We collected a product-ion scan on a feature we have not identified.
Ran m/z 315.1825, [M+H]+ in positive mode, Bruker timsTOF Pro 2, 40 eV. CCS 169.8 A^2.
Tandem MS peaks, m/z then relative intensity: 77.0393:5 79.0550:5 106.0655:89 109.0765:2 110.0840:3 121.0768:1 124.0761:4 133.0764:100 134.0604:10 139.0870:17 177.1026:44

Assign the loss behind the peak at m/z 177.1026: C7H10N2O
Predicted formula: C17H22N4O2
Predicted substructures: amide, pyridine, morpholine, pyrazole
SMILES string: C(=O)(c1ncc(C)cc1C)N1CCOCC1c1c(C)n[nH]c1C
